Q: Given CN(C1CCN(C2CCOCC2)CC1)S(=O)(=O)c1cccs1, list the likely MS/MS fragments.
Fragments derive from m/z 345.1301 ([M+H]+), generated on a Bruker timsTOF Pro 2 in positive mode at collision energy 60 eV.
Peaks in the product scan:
# BIG PEAKS, >30%
79.055 81.070 98.097 124.113
# MID-SIZE PEAKS, 5-30%
67.055 77.038 82.066 83.050 83.074 84.082 94.065 108.081 109.089 122.097
# SMALL PEAKS, <5%
70.066 80.050 95.086 96.082 125.108 146.957
